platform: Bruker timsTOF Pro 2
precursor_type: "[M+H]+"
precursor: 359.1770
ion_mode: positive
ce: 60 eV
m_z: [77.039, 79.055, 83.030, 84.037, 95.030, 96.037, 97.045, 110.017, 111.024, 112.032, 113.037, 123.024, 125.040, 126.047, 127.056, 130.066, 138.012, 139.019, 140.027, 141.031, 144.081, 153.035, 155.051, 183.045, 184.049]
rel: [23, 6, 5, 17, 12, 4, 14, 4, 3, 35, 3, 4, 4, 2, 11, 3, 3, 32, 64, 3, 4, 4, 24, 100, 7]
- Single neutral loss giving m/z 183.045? C11H16N2
- State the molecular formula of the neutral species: C20H23FN2O3
- Give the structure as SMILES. C(=O)(NCC1Cc2ccccc2N(C)C1)c1cc(OC)c(OC)cc1F
